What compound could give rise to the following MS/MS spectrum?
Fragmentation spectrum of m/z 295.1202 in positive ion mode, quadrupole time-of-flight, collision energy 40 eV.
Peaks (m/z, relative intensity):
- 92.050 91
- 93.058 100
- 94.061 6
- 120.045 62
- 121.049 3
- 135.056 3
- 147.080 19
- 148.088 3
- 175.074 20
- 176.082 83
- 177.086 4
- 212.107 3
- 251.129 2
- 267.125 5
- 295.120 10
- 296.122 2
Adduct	[M+H]+
Neutral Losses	CO (carbon monoxide) to 267.125
Formula	C16H14N4O2
Smiles	Cc1ncccc1C(=O)Oc1ccc(-c2ncn(C)n2)cc1
